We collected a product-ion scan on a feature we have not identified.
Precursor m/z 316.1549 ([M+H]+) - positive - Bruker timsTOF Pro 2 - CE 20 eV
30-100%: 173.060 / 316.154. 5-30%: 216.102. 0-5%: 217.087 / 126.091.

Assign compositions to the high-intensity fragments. 216.102 C13H14NO2+; 173.060 C11H9O2+
Give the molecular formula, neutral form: C18H21NO4
Present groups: amide, benzene ring, morpholine, furan
Deduced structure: Cc1c(C(=O)N2CCOC3COCCC32)oc2c(C)cccc12
